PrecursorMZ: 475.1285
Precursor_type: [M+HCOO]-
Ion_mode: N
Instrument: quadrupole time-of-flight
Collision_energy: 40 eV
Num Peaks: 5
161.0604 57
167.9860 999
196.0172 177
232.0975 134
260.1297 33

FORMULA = C22H23ClN2O5
FRAGMENTS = 260.1297 C15H18NO3-; 232.0975 C13H14NO3-; 196.0172 C9H7ClNO2-; 167.9860 C7H3ClNO2-; 161.0604 C10H9O2-
SMILES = CCOc1cc2c(cc1CNC(=O)CCn1c(=O)oc3cc(Cl)ccc31)OC(C)C2
